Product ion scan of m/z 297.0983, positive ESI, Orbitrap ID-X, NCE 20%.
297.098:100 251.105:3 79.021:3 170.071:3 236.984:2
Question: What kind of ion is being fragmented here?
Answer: [M+H]+
Question: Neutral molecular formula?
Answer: C15H12N4O3
Question: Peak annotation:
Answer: 251.105 C15H13N3O+
Question: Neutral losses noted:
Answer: NO2 (a nitro radical) to 251.105
Question: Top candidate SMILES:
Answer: Cc1cc([N+](=O)[O-])cnc1Oc1ccc(-n2cccn2)cc1
